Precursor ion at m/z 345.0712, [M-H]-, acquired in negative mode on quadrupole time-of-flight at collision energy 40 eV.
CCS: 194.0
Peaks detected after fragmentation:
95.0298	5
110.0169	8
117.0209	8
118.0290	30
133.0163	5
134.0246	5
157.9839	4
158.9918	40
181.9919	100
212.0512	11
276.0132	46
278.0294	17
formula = C17H15FN2O3S
smiles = CC(C)(C#N)C(=O)Nc1ccc(S(=O)(=O)c2ccc(F)cc2)cc1
name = 2-cyano-N-[4-(4-fluorobenzenesulfonyl)phenyl]-2,2-dimethylacetamide
